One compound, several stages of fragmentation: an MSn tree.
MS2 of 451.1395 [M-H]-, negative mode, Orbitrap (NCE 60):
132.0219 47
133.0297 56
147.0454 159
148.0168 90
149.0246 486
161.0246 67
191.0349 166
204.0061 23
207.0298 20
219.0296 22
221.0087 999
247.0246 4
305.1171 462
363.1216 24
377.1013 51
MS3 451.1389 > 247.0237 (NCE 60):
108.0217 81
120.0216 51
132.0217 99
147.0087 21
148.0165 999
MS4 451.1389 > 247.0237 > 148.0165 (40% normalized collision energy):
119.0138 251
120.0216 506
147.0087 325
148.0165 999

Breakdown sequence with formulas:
C25H23O8- -(C13H16O2)-> C12H7O6- -(C4H3O3)-> C8H4O3-
Best-fit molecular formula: C25H24O8
Is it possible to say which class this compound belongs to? 1-benzopyrans
What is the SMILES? C1(OC)=C(c2ccc(O)c(O)c2)C(Cc2ccc3c(c2)C=CC(C)(C)O3)(C(=O)OC)OC1=O
